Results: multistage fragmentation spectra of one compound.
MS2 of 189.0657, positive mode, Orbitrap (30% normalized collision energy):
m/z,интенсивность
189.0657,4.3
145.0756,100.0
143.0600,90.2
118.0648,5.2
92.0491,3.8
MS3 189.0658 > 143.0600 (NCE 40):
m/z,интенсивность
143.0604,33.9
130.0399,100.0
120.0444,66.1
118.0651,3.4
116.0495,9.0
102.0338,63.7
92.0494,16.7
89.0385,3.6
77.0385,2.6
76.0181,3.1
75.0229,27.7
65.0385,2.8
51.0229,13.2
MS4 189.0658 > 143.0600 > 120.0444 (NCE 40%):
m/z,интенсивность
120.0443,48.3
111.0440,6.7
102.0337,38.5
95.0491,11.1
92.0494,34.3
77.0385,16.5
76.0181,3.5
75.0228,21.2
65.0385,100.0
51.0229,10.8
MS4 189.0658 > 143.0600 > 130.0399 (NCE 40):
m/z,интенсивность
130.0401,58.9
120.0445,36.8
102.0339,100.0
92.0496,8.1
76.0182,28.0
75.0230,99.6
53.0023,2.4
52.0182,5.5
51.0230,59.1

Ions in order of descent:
C10H9N2O2+ -(CH2O2)-> C9H7N2+
Adduct: [M+H]+
Formula: C10H8N2O2
Smiles: Cc1nc2ccccc2nc1C(=O)O
